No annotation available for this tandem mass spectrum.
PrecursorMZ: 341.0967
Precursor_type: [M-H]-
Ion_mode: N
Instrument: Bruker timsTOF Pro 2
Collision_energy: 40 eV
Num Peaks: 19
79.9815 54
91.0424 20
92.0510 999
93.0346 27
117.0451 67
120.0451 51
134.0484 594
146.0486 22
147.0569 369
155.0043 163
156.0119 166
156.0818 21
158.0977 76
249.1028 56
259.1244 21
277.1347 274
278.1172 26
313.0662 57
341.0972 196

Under [M-H]-, neutral M equals 341.0967 + 1.0073 = 342.1040 Da.
Even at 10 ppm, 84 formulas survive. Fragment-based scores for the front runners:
C9H20FN6O3PS +0.2 ppm, 100%
C18H18N2O3S +0.5 ppm, 100%
C15H19FN2O4S -2.9 ppm, 99%
C12H19N6O2PS +3.5 ppm, 99%
C13H18F4N2O2S +4.3 ppm, 99%
Candidate C18H18N2O3S preferred (+0.5 ppm, RDBE 11); candidates such as C9H20FN6O3PS achieve the same coverage only with more heteroatom kinds.
Product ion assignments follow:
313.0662 C16H13N2O3S-, loss of ethylene (C2H4)
158.0977 C11H12N-, loss of C7H5NO3S
156.0119 C6H6NO2S-, loss of C12H11NO
155.0043 C6H5NO2S-, loss of C12H12NO
120.0451 C7H6NO-, loss of C11H11NO2S
92.0510 C6H6N-, loss of C12H11NO3S
79.9815 H2NO2S-, loss of C18H15NO
Fragments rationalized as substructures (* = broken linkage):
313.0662 *c1ccccc1C1C(*)C1NC(=O)c1ccc(S(N)(=O)=O)cc1
158.0977 *NC1C2CCc3ccccc3C21
156.0119 *c1ccc(S(N)(=O)=O)cc1
155.0043 *c1ccc(S(N)(=O)=O)cc1
This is N-{1H,1aH,2H,3H,7bH-cyclopropa[a]naphthalen-1-yl}-4-sulfamoylbenzamide (C18H18N2O3S): NS(=O)(=O)c1ccc(C(=O)NC2C3CCc4ccccc4C32)cc1
